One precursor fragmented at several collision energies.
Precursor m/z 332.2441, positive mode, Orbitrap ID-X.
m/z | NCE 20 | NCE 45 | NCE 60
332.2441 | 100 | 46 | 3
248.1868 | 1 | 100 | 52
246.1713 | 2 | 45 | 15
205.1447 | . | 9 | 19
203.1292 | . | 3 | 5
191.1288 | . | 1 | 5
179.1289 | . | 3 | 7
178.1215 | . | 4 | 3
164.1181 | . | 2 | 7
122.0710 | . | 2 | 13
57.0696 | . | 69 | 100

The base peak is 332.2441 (C18H30N5O+) when the collision energy is low and 57.0696 (C4H9+) when it is high.
1. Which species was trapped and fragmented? [M+H]+
2. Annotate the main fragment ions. 248.1868 C13H22N5+; 246.1713 C13H20N5+; 205.1447 C11H17N4+; 122.0710 C6H8N3+; 57.0696 C4H9+
3. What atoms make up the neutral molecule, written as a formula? C18H29N5O
4. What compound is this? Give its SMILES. CC(C)(C)C(=O)N1CCN(c2ccc(N3CCCCC3)nn2)CC1
5. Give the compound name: 2,2-DIMETHYL-1-{4-[6-(PIPERIDIN-1-YL)PYRIDAZIN-3-YL]PIPERAZIN-1-YL}PROPAN-1-ONE
